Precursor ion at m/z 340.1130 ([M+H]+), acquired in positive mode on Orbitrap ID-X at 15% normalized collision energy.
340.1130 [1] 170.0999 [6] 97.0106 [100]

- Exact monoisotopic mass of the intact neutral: 339.1060
- Formula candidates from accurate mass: C23H14FNO (-0.6 ppm), C17H22ClNO2S (-0.7 ppm), C11H21ClF3NO5 (-0.9 ppm), C12H22ClF4NOS (+3.1 ppm), C20H15F2NO2 (-4.0 ppm); 37 CHNOPSFCl formulas within 5 ppm
- What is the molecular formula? C17H22ClNO2S
- SMILES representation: CCC(C)NCc1cc(Cl)c(OCc2cccs2)c(OC)c1
